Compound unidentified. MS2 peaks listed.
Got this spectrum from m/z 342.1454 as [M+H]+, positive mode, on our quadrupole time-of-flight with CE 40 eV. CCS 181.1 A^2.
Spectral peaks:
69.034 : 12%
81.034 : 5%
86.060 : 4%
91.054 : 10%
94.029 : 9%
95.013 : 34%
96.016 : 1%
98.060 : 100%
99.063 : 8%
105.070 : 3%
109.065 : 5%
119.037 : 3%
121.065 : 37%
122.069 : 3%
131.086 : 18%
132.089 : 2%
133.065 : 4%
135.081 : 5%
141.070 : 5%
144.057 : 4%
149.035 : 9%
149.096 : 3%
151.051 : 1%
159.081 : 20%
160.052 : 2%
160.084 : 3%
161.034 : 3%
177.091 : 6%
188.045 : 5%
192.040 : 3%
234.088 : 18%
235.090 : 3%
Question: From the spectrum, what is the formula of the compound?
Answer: C18H19N3O4
Question: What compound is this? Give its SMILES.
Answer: c1(CNC(=O)CCCOc2ccccc2C)noc(-c2ccco2)n1
